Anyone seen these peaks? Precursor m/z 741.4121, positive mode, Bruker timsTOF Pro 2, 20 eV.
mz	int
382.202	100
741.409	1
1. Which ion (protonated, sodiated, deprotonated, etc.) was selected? [2M+Na]+
2. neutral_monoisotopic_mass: 359.2121
3. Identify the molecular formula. C19H26FN5O
4. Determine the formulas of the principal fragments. 382.202 C19H26FN5NaO+
